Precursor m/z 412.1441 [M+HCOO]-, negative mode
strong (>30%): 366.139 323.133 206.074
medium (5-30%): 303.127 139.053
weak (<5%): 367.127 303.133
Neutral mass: 367.1463
Candidate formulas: C18H23ClFN3O2 (-1.1 ppm), C18H22FNO6 (+7.6 ppm), C15H27Cl2N3O3 (+8.0 ppm); 73 CHNOPSFCl formulas within 10 ppm
Formula: C18H23ClFN3O2
What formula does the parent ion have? C19H24ClFN3O4-
Fragment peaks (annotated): 366.139 C18H22ClFN3O2-; 323.133 C17H21ClFN2O-; 303.127 C17H20ClN2O-; 206.074 C12H13ClN-
Write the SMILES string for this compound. C1CC(C(=O)NCC2(c3cccc(Cl)c3F)CCCC2)N(C(N)=O)C1
Give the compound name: (2S)-N2-{[1-(3-chloro-2-fluorophenyl)cyclopentyl]methyl}pyrrolidine-1,2-dicarboxamide
Instrument: Bruker timsTOF Pro 2
CE: 20 eV
CCS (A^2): 189.3
